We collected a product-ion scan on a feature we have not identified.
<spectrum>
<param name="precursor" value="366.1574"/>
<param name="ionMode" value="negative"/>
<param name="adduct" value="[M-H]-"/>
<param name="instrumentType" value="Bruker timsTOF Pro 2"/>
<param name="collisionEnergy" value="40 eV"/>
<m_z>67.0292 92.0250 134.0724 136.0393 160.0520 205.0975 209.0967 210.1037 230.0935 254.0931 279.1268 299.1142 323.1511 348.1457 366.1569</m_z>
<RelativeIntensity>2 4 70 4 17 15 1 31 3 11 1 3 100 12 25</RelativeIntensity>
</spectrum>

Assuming [M-H]-, subtracting the adduct gives 366.1574 + 1.0073 = 367.1647 Da for the neutral.
Got 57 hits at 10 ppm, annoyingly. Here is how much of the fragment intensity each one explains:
C11H23ClFN9O2 -0.1 ppm, 99%
C19H21N5O3 +0.6 ppm, 100%
C14H22ClN9O +3.0 ppm, 100%
C13H22N9O2P +3.5 ppm, 100%
Coverage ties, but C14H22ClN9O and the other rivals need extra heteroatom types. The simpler C19H21N5O3 is right (+0.6 ppm; RDBE 12).
So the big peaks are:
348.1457 C19H18N5O2-, loss of water (H2O)
323.1511 C18H19N4O2-, loss of isocyanic acid (CHNO)
210.1037 C13H12N3-, loss of C6H8N2O3
205.0975 C11H13N2O2-, loss of C8H7N3O
160.0520 C8H6N3O-, loss of C11H14N2O2
134.0724 C7H8N3-, loss of C12H12N2O3
92.0250 C4H2N3-, loss of C15H18N2O3
The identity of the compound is Nc1nc(C2CC2)ncc1C(=O)Nc1cccc(C(=O)N2CCOCC2)c1, formula C19H21N5O3.
